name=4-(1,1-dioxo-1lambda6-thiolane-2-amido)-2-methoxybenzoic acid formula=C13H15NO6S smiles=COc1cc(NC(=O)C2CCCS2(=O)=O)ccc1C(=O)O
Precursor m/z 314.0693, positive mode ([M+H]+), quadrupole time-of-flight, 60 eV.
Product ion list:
strong (>30%): 107.037 150.056
medium (5-30%): 79.043 92.050 94.066 108.021 120.045 135.032 151.040
weak (<5%): 77.039 133.016 176.035
CCS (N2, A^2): 172.3
